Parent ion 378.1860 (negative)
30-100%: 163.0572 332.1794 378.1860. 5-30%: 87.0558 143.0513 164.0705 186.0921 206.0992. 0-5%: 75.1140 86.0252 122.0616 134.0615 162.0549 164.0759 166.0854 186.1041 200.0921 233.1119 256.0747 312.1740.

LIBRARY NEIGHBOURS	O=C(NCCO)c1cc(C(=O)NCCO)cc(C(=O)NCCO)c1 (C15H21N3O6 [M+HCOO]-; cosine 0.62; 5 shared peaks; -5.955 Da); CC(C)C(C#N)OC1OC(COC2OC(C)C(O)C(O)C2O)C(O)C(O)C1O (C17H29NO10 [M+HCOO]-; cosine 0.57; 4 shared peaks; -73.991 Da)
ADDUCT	[M+HCOO]-
CANDIDATE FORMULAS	C13H22F3N7 (-3.2 ppm), C15H25F2N3O3 (+4.2 ppm), C17H32ClNOS (-4.6 ppm), C20H28ClNO (+5.6 ppm); 27 CHNOPSFCl formulas within 10 ppm
FORMULA	C15H25F2N3O3
FRAGMENTS	332.1794 C15H24F2N3O3-, 206.0992 C12H13FNO-, 166.0854 C9H12NO2-, 164.0705 C9H10NO2-, 163.0572 C7H9F2O2-, 87.0558 C3H7N2O-
NEUTRAL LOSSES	CH2O2 (formic acid from the adduct) to 332.1794
RDBE	4
SMILES	CN(CC(N)=O)CC1CN(C(=O)C2CCC(F)(F)CC2)CCO1
NAME	2-({[4-(4,4-difluorocyclohexanecarbonyl)morpholin-2-yl]methyl}(methyl)amino)acetamide
INSTRUMENT	Bruker timsTOF Pro 2
COLLISION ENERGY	20/40/60 eV combined
CCS	183.8
